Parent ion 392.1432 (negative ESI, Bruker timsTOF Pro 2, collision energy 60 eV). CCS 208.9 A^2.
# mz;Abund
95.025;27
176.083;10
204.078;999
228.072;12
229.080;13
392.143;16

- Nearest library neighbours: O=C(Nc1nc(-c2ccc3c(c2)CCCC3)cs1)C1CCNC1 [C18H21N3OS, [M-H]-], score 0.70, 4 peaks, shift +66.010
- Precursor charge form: [M-H]-
- Identify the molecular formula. C22H23N3O2S
- Candidate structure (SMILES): Cc1sc(NC(=O)C23CC4CC(C(=O)N2)C3C4)nc1-c1ccc2c(c1)CCC2
